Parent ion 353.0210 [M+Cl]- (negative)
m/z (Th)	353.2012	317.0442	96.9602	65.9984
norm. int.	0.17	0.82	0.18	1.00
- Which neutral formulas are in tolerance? C14H11ClN4O3 (-1.2 ppm), C13H3FN10 (-3.2 ppm), C11H11F5O5 (-3.4 ppm), C23H10S (+4.0 ppm); 46 CHNOPSFCl formulas within 5 ppm
- Molecular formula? C14H11ClN4O3
- Report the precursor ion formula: C14H11Cl2N4O3-
- Moieties: amide, methoxy, benzene ring, pyrazole, aryl chloride
- Which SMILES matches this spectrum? COc1cc(C(=O)Nc2cnn(-c3ccccc3Cl)c2)on1
- Which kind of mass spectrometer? Orbitrap ID-X, MSn scans merged into one pseudo-MS2
- Energy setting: NCE 15/20/40/60 merged
